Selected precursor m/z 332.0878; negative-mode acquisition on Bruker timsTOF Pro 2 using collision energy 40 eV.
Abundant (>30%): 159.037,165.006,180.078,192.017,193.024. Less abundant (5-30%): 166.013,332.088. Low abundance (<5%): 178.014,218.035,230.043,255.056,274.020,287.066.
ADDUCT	[M-H]-
FORMULA	C16H16FN3O2S
SMILES	N1(C)CCC(C(=O)Nc2ncc(-c3cccc(F)c3)s2)CC1=O
